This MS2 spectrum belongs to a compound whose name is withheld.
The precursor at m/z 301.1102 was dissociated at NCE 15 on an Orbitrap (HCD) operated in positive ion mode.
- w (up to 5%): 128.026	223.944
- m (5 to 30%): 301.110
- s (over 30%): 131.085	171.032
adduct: [M+H]+
neutral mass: 300.1029
precursor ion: C17H18ClN2O+
fragments: 171.032 C7H8ClN2O+; 131.085 C10H11+
formula: C17H17ClN2O
rdbe: 10
groups: urea; benzene ring; aryl chloride
smiles: O=C(Nc1ccc(Cl)cc1)NC1CCCc2ccccc21
